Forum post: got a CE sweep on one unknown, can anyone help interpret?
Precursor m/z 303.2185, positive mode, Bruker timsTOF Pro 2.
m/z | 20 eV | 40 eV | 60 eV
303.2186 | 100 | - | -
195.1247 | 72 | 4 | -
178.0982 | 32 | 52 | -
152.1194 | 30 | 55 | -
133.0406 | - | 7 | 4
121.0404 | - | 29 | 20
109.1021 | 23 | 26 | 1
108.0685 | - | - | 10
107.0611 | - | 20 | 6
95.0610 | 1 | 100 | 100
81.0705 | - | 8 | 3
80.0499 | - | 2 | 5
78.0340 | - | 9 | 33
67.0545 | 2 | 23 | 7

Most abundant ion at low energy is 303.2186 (C17H27N4O+); at high energy it is 95.0610 (C5H7N2+).
adduct	[M+H]+
fragments	195.1247 C9H15N4O+, 178.0982 C9H12N3O+, 152.1194 C8H14N3+, 121.0404 C6H5N2O+, 109.1021 C8H13+, 107.0611 C6H7N2+, 95.0610 C5H7N2+, 78.0340 C5H4N+
formula	C17H26N4O
smiles	c1(CN(C)C)ccnc(NC(=O)NC2CCCC3(CC3)C2)c1
